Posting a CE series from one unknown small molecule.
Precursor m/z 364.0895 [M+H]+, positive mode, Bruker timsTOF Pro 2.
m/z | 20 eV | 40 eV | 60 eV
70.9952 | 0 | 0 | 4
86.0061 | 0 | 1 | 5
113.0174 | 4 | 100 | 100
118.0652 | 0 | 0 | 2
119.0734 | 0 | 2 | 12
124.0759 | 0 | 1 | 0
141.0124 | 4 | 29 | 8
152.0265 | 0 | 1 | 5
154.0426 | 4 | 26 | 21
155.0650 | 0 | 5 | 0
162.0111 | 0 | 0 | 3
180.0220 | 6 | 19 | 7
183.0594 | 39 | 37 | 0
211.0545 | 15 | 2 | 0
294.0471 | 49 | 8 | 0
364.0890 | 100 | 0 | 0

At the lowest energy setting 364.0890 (C17H19ClN3O2S+) is the base peak; at the highest, 113.0174 (C4H5N2S+) is.
1. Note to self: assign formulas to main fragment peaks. 294.0471 C13H13ClN3OS+, 183.0594 C8H11N2OS+, 180.0220 C7H6N3OS+, 154.0426 C8H9ClN+, 141.0124 C5H5N2OS+, 119.0734 C8H9N+, 113.0174 C4H5N2S+
2. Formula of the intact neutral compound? C17H18ClN3O2S
3. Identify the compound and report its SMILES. CC(C)C(=O)Nc1nc(CC(=O)N2CCc3ccc(Cl)cc32)cs1
